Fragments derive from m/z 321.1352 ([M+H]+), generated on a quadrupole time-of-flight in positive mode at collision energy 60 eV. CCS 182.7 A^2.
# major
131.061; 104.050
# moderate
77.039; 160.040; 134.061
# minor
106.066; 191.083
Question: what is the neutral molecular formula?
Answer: C18H16N4O2
Question: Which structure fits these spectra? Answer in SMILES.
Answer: Cc1ccc2oc(C(=O)N(C)Cc3nc4ccccc4[nH]3)cc2n1
